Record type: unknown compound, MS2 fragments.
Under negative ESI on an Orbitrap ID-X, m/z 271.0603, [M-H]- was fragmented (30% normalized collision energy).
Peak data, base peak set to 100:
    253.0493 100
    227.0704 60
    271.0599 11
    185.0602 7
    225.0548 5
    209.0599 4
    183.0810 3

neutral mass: 272.0685
precursor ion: C15H11O5-
formula: C15H12O5
rdbe: 10
smiles: c1cc(O)ccc1C1Cc2cc(O)cc(O)c2C(=O)O1
name: (3R)-6,8-dihydroxy-3-(4-hydroxyphenyl)-3,4-dihydroisochromen-1-one
